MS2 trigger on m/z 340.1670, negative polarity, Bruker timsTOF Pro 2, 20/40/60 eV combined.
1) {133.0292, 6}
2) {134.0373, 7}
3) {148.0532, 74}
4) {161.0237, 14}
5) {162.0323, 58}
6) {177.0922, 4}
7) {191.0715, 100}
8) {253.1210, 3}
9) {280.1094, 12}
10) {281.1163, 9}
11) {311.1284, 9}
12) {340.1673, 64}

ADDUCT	[M-H]-
FORMULA	C19H23N3O3
NAME	N-(3-cyclopropyl-1-methyl-1H-pyrazol-4-yl)-6-ethoxy-3,4-dihydro-2H-1-benzopyran-3-carboxamide
SMILES	Cn1cc(NC(=O)C2COc3ccc(OCC)cc3C2)c(C2CC2)n1
